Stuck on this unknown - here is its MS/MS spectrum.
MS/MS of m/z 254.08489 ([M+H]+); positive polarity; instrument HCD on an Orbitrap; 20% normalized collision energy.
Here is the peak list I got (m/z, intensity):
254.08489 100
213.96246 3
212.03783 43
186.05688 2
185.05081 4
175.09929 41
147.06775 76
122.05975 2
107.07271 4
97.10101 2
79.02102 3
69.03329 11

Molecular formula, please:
C12H15NO3S
SMILES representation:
CN(C(=O)C1CC1)c1ccc(S(C)(=O)=O)cc1
